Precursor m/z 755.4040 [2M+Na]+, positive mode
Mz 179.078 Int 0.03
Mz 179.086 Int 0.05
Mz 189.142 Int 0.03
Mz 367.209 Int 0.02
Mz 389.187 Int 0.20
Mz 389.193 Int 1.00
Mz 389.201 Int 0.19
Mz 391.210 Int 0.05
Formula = C21H26N4O2
Smiles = N1(C(=O)c2n[nH]c3c2CC(C)OC3C)CCN(CC2CC2)c2ccccc21
Instrument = Bruker timsTOF Pro 2
Collision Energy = 60 eV
Ccs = 285.1
